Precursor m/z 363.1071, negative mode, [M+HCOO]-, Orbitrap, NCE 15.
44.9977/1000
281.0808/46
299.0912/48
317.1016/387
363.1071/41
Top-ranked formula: C17H18O6. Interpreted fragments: 317.1016 C17H17O6-; 299.0912 C17H15O5-; 281.0808 C17H13O4-. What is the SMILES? C(Cc1cc(=O)c2c(o1)C(O)C(O)C(O)C2O)c1ccccc1. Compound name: Agarotetrol. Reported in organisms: Aquilaria sinensis, Aquilaria malaccensis.
